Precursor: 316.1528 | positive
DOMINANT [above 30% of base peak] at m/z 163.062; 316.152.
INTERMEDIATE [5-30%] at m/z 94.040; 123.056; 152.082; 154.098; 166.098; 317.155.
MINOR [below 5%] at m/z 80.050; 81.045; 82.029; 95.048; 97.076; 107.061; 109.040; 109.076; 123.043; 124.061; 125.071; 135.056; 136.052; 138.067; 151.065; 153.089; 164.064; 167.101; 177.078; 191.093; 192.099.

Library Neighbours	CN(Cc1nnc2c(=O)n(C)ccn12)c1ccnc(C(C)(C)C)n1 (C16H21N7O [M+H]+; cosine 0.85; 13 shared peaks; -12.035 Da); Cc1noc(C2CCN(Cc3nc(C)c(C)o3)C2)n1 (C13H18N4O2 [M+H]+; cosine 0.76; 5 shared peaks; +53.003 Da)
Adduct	[M+H]+
Formula	C14H17N7O2
Fragments	166.098 C8H12N3O+, 163.062 C7H7N4O+, 154.098 C7H12N3O+, 152.082 C7H10N3O+, 123.056 C6H7N2O+
Smiles	COc1nc(C)cc(N(C)Cc2nnc3c(=O)n(C)ccn23)n1
Instrument	Bruker timsTOF Pro 2
Collision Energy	20/40/60 eV combined
Ccs	176.9
